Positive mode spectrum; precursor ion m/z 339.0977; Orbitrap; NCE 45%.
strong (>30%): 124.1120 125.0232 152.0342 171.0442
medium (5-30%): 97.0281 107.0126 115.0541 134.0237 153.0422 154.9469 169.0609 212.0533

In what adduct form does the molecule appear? [M+H]+. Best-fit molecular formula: C18H14N2O5. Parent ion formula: C18H15N2O5+. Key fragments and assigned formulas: 171.0442 C11H7O2+; 169.0609 C7H9N2O3+; 153.0422 C7H7NO3+; 152.0342 C7H6NO3+; 134.0237 C7H4NO2+; 125.0232 C6H5O3+; 107.0126 C6H3O2+; 97.0281 C5H5O2+.
